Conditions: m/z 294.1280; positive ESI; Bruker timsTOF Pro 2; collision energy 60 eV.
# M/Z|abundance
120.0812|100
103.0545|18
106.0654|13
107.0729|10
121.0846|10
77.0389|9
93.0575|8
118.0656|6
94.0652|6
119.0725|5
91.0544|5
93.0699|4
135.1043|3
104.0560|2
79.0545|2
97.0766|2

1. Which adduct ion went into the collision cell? [M+H]+
2. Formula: C14H19N3O2S
3. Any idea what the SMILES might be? Cc1nc(S(=O)(=O)Nc2cccc(C(C)C)c2)cn1C
